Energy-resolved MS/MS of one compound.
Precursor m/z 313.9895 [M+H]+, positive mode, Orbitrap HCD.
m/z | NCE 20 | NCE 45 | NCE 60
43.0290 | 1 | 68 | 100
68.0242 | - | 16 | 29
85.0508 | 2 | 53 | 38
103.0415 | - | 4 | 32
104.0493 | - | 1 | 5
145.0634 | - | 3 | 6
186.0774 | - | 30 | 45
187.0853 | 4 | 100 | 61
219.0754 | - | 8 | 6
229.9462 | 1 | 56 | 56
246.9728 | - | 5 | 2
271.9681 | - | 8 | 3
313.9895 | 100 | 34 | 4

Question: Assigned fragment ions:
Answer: 187.0853 C9H9N5+; 186.0774 C9H8N5+
Question: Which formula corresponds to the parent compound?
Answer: C9H8IN5
Question: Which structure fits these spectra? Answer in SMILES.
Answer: Nc1nc(N)nc(-c2ccc(I)cc2)n1
